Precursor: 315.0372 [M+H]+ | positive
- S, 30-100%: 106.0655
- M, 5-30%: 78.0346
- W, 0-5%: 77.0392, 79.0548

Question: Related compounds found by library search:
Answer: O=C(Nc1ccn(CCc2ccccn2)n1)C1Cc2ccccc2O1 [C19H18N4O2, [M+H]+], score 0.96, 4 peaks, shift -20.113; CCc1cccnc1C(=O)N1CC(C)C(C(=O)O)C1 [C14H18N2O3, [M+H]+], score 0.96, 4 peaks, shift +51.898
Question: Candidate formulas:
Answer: C13H12ClFN2O2S (+2.3 ppm), C12H14Cl2F2O3 (+3.6 ppm), C8H8Cl2N10 (-3.6 ppm), C7H14ClF3N2O4S (-5.0 ppm), C16H8F2N2OS (-8.3 ppm); 90 CHNOPSFCl formulas within 10 ppm
Question: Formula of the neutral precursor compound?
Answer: C13H12ClFN2O2S
Question: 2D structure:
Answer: CC(NS(=O)(=O)c1cccc(Cl)c1F)c1ccccn1
Question: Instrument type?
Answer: Bruker timsTOF Pro 2
Question: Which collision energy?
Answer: 40 eV
Question: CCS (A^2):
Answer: 163.0
